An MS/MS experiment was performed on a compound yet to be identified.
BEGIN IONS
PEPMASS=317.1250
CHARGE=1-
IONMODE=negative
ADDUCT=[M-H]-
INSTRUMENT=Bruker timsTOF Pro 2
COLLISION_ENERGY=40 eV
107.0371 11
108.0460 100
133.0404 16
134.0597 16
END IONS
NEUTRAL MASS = 318.1328
PRECURSOR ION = C15H17N4O4-
FRAGMENTS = 134.0597 C8H8NO-, 133.0404 C7H5N2O-, 108.0460 C6H6NO-
FORMULA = C15H18N4O4
RDBE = 9
GROUPS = amide, phenol, pyridine, pyrazole
SMILES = Cc1nc(O)ccc1C(=O)NC1COCC1Oc1cnn(C)c1
